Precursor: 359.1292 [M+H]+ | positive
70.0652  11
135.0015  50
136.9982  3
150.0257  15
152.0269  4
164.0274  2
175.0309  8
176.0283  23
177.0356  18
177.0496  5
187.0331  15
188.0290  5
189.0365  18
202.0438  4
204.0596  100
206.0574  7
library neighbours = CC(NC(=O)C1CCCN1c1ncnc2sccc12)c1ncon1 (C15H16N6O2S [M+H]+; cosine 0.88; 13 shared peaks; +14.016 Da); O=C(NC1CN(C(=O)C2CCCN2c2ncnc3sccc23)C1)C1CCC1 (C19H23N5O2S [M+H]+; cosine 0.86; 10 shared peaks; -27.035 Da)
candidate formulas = C21H23FS2 (-1.7 ppm), C16H18N6O2S (+2.0 ppm), C17H19N4O3P (+6.8 ppm), C13H24FO8P (+7.4 ppm), C14H17F3N6S (+8.9 ppm); 95 CHNOPSFCl formulas within 10 ppm
formula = C16H18N6O2S
fragments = 204.0596 C10H10N3S+, 188.0290 C9H6N3S+, 187.0331 C10H7N2S+, 177.0496 C9H9N2S+, 176.0283 C8H6N3S+, 175.0309 C9H7N2S+, 135.0015 C6H3N2S+, 70.0652 C4H8N+
diagnostic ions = 70.0652 = pyrrolinium (proline/pyrrolidine immonium)
smiles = Cc1noc(C(C)NC(=O)C2CCCN2c2ncnc3sccc23)n1
name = N-[1-(3-methyl-1,2,4-oxadiazol-5-yl)ethyl]-1-{thieno[2,3-d]pyrimidin-4-yl}pyrrolidine-2-carboxamide
instrument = Bruker timsTOF Pro 2
collision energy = 60 eV
ccs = 182.3
